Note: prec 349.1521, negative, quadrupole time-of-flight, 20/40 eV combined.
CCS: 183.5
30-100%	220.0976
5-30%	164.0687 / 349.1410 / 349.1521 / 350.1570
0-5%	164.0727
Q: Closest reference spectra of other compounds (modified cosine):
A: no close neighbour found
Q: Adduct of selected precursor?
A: [M+HCOO]-
Q: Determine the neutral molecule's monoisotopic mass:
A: 304.1535
Q: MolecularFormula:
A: C15H20N4O3
Q: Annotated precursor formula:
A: C16H21N4O5-
Q: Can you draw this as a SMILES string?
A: CCc1oc(C(=O)N2CCC(O)(Cn3ccnn3)C2)cc1C
